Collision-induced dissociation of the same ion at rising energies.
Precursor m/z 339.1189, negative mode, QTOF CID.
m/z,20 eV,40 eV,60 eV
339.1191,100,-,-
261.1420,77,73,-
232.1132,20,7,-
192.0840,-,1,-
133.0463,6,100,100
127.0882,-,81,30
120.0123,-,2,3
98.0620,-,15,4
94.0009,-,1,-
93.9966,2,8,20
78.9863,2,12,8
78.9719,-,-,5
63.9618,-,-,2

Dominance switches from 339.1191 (C16H20FN2O3S-) to 133.0463 (C9H6F-) across the collision energy range.
- Which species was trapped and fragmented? [M-H]-
- Peak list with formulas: 261.1420 C15H18FN2O-, 232.1132 C14H15FNO-, 133.0463 C9H6F-, 127.0882 C6H11N2O-, 98.0620 C5H8NO-, 93.9966 CH4NO2S-, 78.9863 CH3O2S-
- Anyone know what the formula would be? C16H21FN2O3S
- Name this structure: N-(5-fluoro-2,3-dihydro-1H-inden-1-yl)-1-methanesulfonylpiperidine-3-carboxamide
- Tentative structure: CS(=O)(=O)N1CCCC(C(=O)NC2CCc3cc(F)ccc32)C1
